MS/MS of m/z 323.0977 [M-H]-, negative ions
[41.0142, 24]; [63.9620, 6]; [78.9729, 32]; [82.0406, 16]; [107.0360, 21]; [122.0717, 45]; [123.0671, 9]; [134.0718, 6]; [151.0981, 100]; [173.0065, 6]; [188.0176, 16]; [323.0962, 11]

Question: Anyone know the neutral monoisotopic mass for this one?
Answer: 324.1056
Question: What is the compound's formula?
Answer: C14H17FN4O2S
Question: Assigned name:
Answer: 3-{1-[(3-FLUOROPHENYL)METHANESULFONYL]PYRROLIDIN-2-YL}-5-METHYL-4H-1,2,4-TRIAZOLE
Question: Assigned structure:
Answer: [nH]1nc(C2CCCN2S(=O)(=O)Cc2cccc(F)c2)nc1C
Question: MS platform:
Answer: Orbitrap ID-X, MSn scans merged into one pseudo-MS2
Question: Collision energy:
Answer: merged NCE 20/30/40/60
